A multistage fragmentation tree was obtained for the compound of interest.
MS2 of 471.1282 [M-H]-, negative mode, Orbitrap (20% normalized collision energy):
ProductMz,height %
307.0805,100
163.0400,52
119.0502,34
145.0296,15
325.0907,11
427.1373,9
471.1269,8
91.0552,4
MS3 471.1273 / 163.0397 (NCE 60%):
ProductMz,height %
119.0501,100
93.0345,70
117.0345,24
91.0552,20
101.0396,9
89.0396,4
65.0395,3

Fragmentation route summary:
C24H23O10-, minus C15H16O7 gives C9H7O3-
Q: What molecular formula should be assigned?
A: C24H24O10
Q: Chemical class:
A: Fatty Acyls / Fatty acyl glycosides
Q: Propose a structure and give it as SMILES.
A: O=C(C=Cc1ccc(O)cc1)OCC1OC(OC(=Cc2ccccc2)C(=O)O)C(O)C(O)C1O
